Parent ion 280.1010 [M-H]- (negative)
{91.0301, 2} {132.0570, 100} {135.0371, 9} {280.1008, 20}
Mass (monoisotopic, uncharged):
281.1077
Which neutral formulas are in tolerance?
C15H12FN5 (+2.1 ppm), C11H20FNO4S (-5.1 ppm), C9H14F3N5O2 (-6.0 ppm), C11H18ClF2N3O (-8.4 ppm); 22 CHNOPSFCl formulas within 10 ppm
Molecular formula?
C15H12FN5
Best-matching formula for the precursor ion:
C15H11FN5-
Major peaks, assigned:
135.0371 C7H4FN2-; 132.0570 C7H6N3-
What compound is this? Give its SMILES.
N#Cc1ccc(NCCc2nnc3ccccn23)c(F)c1
Which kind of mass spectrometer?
Bruker timsTOF Pro 2
Which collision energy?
20 eV
CCS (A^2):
163.3
